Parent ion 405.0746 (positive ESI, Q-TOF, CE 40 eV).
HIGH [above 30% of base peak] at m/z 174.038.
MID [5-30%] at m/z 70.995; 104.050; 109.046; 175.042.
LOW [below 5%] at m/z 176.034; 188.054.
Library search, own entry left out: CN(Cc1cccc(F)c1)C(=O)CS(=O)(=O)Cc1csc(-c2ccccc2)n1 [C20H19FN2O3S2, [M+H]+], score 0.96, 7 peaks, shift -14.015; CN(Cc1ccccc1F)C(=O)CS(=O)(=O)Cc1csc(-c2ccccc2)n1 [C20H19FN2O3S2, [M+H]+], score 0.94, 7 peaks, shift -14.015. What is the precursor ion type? [M+H]+. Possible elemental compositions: C13H23Cl2FN4OS2 (-0.3 ppm), C19H17FN2O3S2 (+2.1 ppm), C14H24Cl2FN2O2PS (+4.0 ppm), C18H16ClF3O5 (+8.6 ppm); 246 CHNOPSFCl formulas within 10 ppm. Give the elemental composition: C19H17FN2O3S2. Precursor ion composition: C19H18FN2O3S2+. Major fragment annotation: 109.046 C7H6F+. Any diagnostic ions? 109.046 = fluorobenzyl. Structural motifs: amide, sulfone, benzene ring, thiazole, aryl fluoride. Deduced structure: O=C(CS(=O)(=O)Cc1csc(-c2ccccc2)n1)NCc1ccccc1F.
